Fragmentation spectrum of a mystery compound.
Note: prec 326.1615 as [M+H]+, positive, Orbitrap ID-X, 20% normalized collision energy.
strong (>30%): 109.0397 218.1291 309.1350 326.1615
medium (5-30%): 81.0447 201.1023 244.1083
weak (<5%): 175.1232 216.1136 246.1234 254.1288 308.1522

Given [M+H]+, one obtains M = 326.1615 - 1.0073 = 325.1542 Da.
Formula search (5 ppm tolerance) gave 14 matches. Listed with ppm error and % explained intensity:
C9H21ClFN9O +0.2 ppm, 86%
C17H19N5O2 +1.1 ppm, 99%
C14H20FN5O3 -2.4 ppm, 59%
Consensus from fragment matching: C17H19N5O2 (+1.1 ppm error, RDBE 11).
Proposed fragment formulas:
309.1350 C17H17N4O2+, loss of ammonia (H3N)
244.1083 C13H14N3O2+, loss of C4H6N2
218.1291 C12H16N3O+, loss of C5H4N2O
201.1023 C12H13N2O+, loss of C5H7N3O
109.0397 C5H5N2O+, loss of C12H15N3O
Candidate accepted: NC(=O)c1ccc(N2CCCCC2)c(NC(=O)c2ccnnc2)c1, C17H19N5O2.
